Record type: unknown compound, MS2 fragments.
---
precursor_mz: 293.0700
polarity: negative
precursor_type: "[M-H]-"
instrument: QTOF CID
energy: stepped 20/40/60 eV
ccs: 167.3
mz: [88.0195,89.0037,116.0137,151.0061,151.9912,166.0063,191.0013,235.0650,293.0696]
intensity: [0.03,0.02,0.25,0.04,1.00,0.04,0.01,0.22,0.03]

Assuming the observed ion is [M-H]-, M is 293.0700 + 1.0073 = 294.0773 Da.
Formula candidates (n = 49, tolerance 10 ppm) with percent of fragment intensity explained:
C14H15ClN2O3 +0.5 ppm, 100%
C13H15N2O4P +1.1 ppm, 100%
C12H11FN4O4 +2.9 ppm, 100%
C12H11F5N2O -6.4 ppm, 100%
Coverage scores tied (C14H15ClN2O3, C13H15N2O4P); formula set to C14H15ClN2O3 (+0.5 ppm, RDBE 8).
What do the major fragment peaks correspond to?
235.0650 C12H12ClN2O-, loss of C2H2O2
166.0063 C8H5ClNO-, loss of C6H9NO2
151.9912 C7H3ClNO-, loss of C7H11NO2
116.0137 C7H2NO-, loss of C7H12ClNO2
88.0195 C6H2N-, loss of C8H12ClNO3
Suggested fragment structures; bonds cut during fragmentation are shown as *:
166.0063 *COc1ccc(C#N)c(Cl)c1
151.9912 *Oc1ccc(C#N)c(Cl)c1
116.0137 *Oc1ccc(C#N)c(*)c1
Annotated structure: 2-(3-chloro-4-cyanophenoxy)-N-[(oxolan-2-yl)methyl]acetamide (C14H15ClN2O3), N#Cc1ccc(OCC(=O)NCC2CCCO2)cc1Cl
